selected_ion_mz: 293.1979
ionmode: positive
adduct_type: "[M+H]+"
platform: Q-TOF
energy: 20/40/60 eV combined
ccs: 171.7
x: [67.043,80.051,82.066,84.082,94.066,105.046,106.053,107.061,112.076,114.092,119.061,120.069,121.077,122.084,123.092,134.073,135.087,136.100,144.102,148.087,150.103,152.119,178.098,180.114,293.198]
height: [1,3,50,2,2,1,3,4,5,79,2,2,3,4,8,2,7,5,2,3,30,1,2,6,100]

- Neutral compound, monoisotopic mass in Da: 292.1899
- What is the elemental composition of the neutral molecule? C15H24N4O2
- Annotate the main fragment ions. 180.114 C9H14N3O+, 150.103 C8H12N3+, 136.100 C8H12N2+, 123.092 C7H11N2+, 114.092 C6H12NO+, 112.076 C6H10NO+, 107.061 C6H7N2+, 82.066 C5H8N+
- Translate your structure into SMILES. COC1CC(C(=O)NCc2ccnc(N(C)C)c2)N(C)C1
